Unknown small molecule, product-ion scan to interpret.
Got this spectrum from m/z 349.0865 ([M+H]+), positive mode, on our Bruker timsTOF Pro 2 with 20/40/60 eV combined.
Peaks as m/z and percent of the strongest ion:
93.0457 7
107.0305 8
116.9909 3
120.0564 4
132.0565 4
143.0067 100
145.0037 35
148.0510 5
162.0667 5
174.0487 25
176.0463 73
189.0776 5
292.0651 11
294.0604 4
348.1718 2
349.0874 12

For [M+H]+ the neutral molecule weighs 349.0865 - 1.0073 = 348.0792.
Mass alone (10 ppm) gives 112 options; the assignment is C16H14ClFN4O2, error +0.8 ppm, RDBE 11.
With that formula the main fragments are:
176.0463 C8H6N3O2+, loss of C8H9ClFN
174.0487 C8H10ClFN+, loss of C8H5N3O2
162.0667 C8H8N3O+, loss of C8H7ClFNO
143.0067 C7H5ClF+, loss of C9H10N4O2
107.0305 C7H4F+, loss of C9H11ClN4O2
Confirmed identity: N-[(4-chloro-3-fluorophenyl)methyl]-4-hydroxy-N,1-dimethyl-1H-pyrazolo[3,4-b]pyridine-5-carboxamide, C16H14ClFN4O2, CN(Cc1ccc(Cl)c(F)c1)C(=O)c1cnc2c(cnn2C)c1O
